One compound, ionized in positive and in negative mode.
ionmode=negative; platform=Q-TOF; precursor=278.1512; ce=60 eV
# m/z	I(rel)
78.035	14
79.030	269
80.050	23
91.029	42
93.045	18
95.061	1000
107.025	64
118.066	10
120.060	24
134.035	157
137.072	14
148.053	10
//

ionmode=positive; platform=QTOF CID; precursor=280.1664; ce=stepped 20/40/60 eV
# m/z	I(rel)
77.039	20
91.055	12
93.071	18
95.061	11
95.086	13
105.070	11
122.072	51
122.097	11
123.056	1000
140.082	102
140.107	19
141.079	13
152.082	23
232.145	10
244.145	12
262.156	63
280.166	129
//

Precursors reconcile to 279.1585 from 278.1512 as [M-H]-; 279.1591 from 280.1664 as [M+H]+.
Identify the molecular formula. C14H21N3O3
Which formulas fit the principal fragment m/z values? from the [M-H]- precursor, 134.035 C6H4N3O-; 107.025 C5H3N2O-; 95.061 C5H7N2-; 91.029 C5H3N2-; 79.030 C4H3N2-
Q: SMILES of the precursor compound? O1CCC2(CC1)C(O)CC2NC(=O)c1n[nH]c(C)c1C
